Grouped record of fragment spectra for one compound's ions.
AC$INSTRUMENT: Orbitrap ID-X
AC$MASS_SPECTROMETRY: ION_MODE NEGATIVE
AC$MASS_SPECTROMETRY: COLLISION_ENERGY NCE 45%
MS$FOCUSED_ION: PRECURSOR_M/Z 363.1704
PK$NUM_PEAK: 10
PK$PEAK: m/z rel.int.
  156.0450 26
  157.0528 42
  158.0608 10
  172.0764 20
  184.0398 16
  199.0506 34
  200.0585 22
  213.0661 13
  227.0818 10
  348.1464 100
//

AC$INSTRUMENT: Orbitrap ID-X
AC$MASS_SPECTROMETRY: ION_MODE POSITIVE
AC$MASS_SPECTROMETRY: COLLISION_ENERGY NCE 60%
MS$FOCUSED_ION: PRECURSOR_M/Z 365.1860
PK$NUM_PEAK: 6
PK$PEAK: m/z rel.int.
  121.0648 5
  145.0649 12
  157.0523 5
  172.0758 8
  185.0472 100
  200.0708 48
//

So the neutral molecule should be 364.1777 from 363.1704 as [M-H]-, 364.1787 from 365.1860 as [M+H]+.
Formula: C22H24N2O3
Fragments: from the [M+H]+ precursor, 200.0708 C12H10NO2+; 185.0472 C11H7NO2+; 172.0758 C11H10NO+; 145.0649 C10H9O+; 121.0648 C8H9O+
Smiles: CCOc1ccccc1CCNC(=O)C=Cc1c[nH]c2c(OC)cccc12
